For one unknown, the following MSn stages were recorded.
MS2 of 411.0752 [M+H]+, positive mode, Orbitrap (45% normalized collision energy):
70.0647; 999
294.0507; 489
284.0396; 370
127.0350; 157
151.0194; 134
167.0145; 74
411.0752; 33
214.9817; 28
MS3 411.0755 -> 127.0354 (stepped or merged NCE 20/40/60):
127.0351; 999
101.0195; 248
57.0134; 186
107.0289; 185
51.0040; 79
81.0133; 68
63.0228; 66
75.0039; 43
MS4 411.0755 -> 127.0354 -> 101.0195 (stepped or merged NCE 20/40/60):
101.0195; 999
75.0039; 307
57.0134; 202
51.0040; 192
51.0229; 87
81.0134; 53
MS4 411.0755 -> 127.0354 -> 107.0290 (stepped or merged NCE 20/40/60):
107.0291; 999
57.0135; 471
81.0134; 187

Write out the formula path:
C17H17F2N4O2S2+ -(C10H12N4O2S2)-> C7H5F2+ -(C2H2)-> C5H3F2+
C17H17F2N4O2S2+ -(C10H12N4O2S2)-> C7H5F2+ -(FH)-> C7H4F+
Which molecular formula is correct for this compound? C17H16F2N4O2S2
Identify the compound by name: 1-[(3-{[(3,5-DIFLUOROPHENYL)METHYL]SULFANYL}-[1,2,4]TRIAZOLO[4,3-A]PYRIDIN-8-YL)SULFONYL]PYRROLIDINE
Deduced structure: O=S(=O)(c1cccn2c(SCc3cc(F)cc(F)c3)nnc12)N1CCCC1
